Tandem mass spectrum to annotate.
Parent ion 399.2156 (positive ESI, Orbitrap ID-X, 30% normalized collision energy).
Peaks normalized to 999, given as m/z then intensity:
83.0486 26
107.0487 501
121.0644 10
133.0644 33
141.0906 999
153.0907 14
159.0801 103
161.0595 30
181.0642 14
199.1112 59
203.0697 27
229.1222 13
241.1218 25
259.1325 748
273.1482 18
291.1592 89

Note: [M+H]+ assumed; M = 399.2156 - 1.0073 = 398.2083 Da.
Formula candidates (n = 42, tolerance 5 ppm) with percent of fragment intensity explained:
C17H27FN6O4 +1.4 ppm, 99%
C24H30O5 -2.5 ppm, 100%
C20H26N6O3 +4.2 ppm, 100%
Tied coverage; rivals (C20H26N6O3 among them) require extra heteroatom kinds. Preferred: C24H30O5, -2.5 ppm, RDBE 10.
Breaking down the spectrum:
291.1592 C17H23O4+, loss of C7H8O
259.1325 C16H19O3+, loss of C8H12O2
199.1112 C14H15O+, loss of C10H16O4
159.0801 C11H11O+, loss of C13H20O4
141.0906 C8H13O2+, loss of C16H18O3
133.0644 C9H9O+, loss of C15H22O4
107.0487 C7H7O+, loss of C17H24O4
Substructure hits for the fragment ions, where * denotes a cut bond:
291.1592 *C1C2=C(CC(C)(C)CC2=O)OC2(O)CC(C)(C)CC(=O)C12
141.0906 *C1C(=O)CC(C)(C)CC1(*)O
107.0487 *c1ccccc1OC
Note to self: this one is C1(C)(C)CC(=O)C2=C(C1)OC1(O)CC(C)(C)CC(=O)C1C2c1ccccc1OC, C24H30O5.
